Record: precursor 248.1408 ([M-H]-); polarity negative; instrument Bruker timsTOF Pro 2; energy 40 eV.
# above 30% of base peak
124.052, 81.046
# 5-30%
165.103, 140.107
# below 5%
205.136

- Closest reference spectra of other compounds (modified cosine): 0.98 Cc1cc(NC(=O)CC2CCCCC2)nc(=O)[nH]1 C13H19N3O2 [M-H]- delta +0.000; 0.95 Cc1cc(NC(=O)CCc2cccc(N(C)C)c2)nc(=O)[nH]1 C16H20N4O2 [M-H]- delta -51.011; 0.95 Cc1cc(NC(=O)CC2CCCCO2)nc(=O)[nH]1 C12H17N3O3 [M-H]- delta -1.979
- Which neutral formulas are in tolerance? C13H19N3O2 (+1.4 ppm), C10H20FN3O3 (-3.2 ppm), C8H20ClN7 (+4.8 ppm), C11H24NO3P (-5.2 ppm), C12H24ClNO2 (-5.9 ppm)
- Elemental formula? C13H19N3O2
- Parent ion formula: C13H18N3O2-
- Can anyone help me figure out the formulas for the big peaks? 140.107 C8H14NO-; 124.052 C5H6N3O-; 81.046 C4H5N2-
- Putative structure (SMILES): C1CCCCC(C(=O)Nc2cc(C)[nH]c(=O)n2)C1
